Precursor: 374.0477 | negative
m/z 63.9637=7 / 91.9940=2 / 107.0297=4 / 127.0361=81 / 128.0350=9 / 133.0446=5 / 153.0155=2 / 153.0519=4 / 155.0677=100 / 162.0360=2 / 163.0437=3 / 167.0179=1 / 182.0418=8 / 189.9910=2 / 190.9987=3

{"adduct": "[M-H]-", "formula": "C16H13F4NO3S", "groups": "amide; sulfone; benzene ring; aryl fluoride", "smiles": "CC(C(=O)Nc1cc(F)ccc1F)S(=O)(=O)Cc1ccc(F)c(F)c1", "instrument": "Bruker timsTOF Pro 2", "collision_energy": "40 eV", "ccs": "176.1"}
